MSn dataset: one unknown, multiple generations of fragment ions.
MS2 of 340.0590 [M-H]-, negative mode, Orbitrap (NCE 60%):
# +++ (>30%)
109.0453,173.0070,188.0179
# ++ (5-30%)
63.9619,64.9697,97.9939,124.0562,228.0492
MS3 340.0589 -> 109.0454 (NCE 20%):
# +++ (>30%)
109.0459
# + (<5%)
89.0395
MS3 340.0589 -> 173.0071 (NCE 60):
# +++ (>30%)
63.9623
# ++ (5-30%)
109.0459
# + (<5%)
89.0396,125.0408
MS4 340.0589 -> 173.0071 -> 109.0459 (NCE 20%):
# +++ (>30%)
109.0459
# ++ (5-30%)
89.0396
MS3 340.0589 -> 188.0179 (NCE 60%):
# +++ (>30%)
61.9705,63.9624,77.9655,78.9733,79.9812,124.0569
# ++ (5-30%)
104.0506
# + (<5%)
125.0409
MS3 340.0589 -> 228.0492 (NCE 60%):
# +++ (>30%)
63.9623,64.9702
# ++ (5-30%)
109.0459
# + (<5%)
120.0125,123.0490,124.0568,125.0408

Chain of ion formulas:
C14H15FN3O2S2- -(C7H9N3O2S2)-> C7H6F-
Q: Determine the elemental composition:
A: C14H16FN3O2S2
Q: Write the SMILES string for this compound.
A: Cc1cc(S(=O)(=O)NC2CCN(c3nccs3)C2)ccc1F
